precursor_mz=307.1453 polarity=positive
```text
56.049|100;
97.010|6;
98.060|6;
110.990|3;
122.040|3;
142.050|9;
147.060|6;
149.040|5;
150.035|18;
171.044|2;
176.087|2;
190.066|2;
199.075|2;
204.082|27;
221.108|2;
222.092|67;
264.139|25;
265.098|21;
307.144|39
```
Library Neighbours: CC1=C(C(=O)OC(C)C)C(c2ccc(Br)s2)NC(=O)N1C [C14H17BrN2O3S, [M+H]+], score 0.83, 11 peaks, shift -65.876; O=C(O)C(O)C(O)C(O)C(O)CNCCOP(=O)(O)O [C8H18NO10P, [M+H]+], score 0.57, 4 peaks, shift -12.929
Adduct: [M+H]+
Formula: C16H19FN2O3
Smiles: CC1=C(C(=O)OC(C)C)C(c2ccccc2F)NC(=O)N1C
Instrument: Orbitrap ID-X
Collision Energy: NCE 20/30/60 merged
